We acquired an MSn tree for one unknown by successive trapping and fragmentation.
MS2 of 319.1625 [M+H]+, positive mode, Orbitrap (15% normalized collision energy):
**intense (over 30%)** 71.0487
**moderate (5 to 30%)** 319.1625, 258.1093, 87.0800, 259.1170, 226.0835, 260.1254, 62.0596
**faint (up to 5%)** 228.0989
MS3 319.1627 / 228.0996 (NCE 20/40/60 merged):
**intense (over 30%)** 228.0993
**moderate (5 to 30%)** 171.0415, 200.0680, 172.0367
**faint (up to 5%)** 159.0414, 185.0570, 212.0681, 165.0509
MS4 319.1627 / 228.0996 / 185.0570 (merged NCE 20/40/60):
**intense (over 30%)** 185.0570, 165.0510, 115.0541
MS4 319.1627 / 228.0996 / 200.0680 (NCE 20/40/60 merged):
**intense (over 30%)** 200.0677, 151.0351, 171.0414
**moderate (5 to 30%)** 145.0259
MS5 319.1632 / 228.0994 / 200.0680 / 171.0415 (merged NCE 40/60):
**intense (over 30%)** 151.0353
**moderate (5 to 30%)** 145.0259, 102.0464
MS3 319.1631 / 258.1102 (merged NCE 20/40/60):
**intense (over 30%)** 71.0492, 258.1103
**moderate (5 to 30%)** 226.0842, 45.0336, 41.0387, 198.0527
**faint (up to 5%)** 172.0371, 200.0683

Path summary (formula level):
C15H22F3N2O2+, minus C3H9NO2 gives C12H13F3N+, minus C2H5N gives C10H8F3+
C15H22F3N2O2+, minus C3H9NO2 gives C12H13F3N+, minus C2H4 gives C10H9F3N+, minus CH3N gives C9H6F3+
C15H22F3N2O2+, minus C2H7NO gives C13H15F3NO+
{"formula": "C15H21F3N2O2", "class": "Trifluoromethylbenzenes", "smiles": "COCCCCC(=NOCCN)c1ccc(C(F)(F)F)cc1", "name": "fluvoxamine"}
